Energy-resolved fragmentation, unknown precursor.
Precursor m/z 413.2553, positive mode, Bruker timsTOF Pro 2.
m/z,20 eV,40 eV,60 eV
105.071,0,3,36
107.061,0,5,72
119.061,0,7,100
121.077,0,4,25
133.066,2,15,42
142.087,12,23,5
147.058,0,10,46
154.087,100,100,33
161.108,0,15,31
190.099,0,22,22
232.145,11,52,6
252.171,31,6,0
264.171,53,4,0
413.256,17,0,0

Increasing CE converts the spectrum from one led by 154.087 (C8H12NO2+) to one led by 119.061 (C7H7N2+).
1. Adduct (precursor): [M+H]+
2. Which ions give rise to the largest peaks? 264.171 C14H22N3O2+, 252.171 C13H22N3O2+, 232.145 C13H18N3O+, 190.099 C10H12N3O+, 161.108 C10H13N2+, 154.087 C8H12NO2+, 147.058 C8H7N2O+, 142.087 C7H12NO2+
3. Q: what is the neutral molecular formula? C23H32N4O3
4. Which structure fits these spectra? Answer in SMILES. COCCN1C(=O)CC(CNC(=O)c2cc(C)cc(C)c2)C1c1cnn(C(C)C)c1
